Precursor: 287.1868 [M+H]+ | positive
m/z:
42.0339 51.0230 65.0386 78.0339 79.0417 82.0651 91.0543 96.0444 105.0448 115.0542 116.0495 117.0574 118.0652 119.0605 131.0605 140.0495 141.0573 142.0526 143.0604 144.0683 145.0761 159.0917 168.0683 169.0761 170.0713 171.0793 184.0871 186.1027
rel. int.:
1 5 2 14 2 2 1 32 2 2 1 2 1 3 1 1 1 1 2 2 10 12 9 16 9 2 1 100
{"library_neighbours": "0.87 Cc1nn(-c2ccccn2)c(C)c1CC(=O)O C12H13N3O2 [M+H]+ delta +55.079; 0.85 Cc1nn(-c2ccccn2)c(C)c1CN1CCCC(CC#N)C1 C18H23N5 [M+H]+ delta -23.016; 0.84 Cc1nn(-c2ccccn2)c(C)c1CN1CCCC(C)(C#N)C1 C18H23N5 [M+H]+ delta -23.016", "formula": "C16H22N4O", "fragments": "186.1027 C11H12N3+; 169.0761 C11H9N2+; 159.0917 C10H11N2+; 145.0761 C9H9N2+; 78.0339 C5H4N+", "smiles": "Cc1nn(-c2ccccn2)c(C)c1CNCC1CCCO1", "instrument": "Orbitrap ID-X, MSn scans merged into one pseudo-MS2", "collision_energy": "NCE 15/20/40/60 merged"}
